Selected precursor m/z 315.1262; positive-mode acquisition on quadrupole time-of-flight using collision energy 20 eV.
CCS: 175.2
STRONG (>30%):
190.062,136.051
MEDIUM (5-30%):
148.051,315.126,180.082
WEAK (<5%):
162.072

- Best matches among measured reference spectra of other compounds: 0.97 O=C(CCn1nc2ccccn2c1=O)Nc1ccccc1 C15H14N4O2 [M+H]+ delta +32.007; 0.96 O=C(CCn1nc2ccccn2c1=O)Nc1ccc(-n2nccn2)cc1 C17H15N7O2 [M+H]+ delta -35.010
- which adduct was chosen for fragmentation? [M+H]+
- Determine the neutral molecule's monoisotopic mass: 314.1179
- Possible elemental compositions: C11H18F4N4S (+0.3 ppm), C16H15FN4O2 (+3.2 ppm), C17H24Cl2O (-4.8 ppm), C13H21F3O3S (+8.2 ppm); 47 CHNOPSFCl formulas within 10 ppm
- Neutral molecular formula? C16H15FN4O2
- What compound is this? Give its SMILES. N(C(=O)CCn1nc2ccccn2c1=O)c1ccc(C)c(F)c1
- Assigned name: N-(3-fluoro-4-methylphenyl)-3-{3-oxo-2H,3H-[1,2,4]triazolo[4,3-a]pyridin-2-yl}propanamide
